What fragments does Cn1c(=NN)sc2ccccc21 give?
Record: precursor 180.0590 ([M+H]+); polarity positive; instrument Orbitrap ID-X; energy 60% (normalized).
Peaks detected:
peak_mz & RA \\
136.0215 & 100 \\
105.0328 & 17 \\
121.0105 & 13 \\
122.0184 & 12 \\
104.0257 & 8 \\
109.0105 & 7 \\
163.0326 & 7 \\
124.0215 & 7 \\
